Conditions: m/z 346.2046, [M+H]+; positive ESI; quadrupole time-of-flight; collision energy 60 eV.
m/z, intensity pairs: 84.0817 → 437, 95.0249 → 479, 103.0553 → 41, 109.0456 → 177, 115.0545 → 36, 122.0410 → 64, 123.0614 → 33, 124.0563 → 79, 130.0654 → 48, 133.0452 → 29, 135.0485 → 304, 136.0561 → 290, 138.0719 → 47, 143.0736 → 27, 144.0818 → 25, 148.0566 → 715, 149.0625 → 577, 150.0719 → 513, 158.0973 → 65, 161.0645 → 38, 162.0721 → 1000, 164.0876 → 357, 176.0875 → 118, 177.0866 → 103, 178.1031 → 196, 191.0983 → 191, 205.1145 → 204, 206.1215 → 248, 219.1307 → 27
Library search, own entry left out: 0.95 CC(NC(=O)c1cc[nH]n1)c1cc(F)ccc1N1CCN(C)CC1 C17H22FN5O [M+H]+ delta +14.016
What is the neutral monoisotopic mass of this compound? 345.1965
Candidate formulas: C18H24FN5O (+2.4 ppm), C10H28FN7O3S (+4.3 ppm), C12H29ClFN5O3 (+8.8 ppm), C9H28ClN9O3 (-8.8 ppm); 26 CHNOPSFCl formulas within 10 ppm
Molecular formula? C18H24FN5O
Unsaturation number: 9
Compound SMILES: CCN1CCN(c2ccc(F)cc2C(C)NC(=O)c2cc[nH]n2)CC1
Chemical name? N-{1-[2-(4-ethylpiperazin-1-yl)-5-fluorophenyl]ethyl}-1H-pyrazole-3-carboxamide
